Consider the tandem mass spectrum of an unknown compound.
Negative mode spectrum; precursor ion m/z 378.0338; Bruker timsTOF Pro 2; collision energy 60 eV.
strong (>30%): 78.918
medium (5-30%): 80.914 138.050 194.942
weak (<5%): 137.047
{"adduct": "[M-H]-", "neutral_mass": "379.0419", "precursor_ion": "C17H17BrNO4-", "fragments": "194.942 C8H4BrO-, 137.047 C7H7NO2-, 78.918 Br-", "diagnostic_ions": "78.918 = bromide", "formula": "C17H18BrNO4", "rdbe": "9", "groups": "carboxylic acid, amide, benzene ring, piperidine, furan, aryl bromide", "smiles": "O=C(O)CCC1CCCN(C(=O)c2cc3cccc(Br)c3o2)C1"}
